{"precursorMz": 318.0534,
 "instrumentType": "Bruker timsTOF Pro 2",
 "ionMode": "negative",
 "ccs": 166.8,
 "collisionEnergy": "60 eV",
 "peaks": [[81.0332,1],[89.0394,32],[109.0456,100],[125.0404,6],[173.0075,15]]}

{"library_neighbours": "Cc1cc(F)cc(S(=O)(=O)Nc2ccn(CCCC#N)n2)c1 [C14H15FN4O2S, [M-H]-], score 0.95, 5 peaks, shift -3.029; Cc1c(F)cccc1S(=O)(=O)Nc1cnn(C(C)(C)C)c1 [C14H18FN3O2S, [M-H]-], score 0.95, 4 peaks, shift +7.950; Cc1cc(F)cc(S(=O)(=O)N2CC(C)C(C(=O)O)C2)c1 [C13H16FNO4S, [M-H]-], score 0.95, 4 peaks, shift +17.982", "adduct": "[M-H]-", "candidate_formulas": "C15H14NO5P (-0.9 ppm), C12H12F3N3O2S (+1.4 ppm), C11H10N7O3P (+7.5 ppm); 74 CHNOPSFCl formulas within 10 ppm", "formula": "C12H12F3N3O2S", "groups": "sulfonamide, benzene ring, pyrazole, aryl fluoride", "smiles": "Cc1ccc(S(=O)(=O)Nc2cnn(CC(F)F)c2)cc1F"}
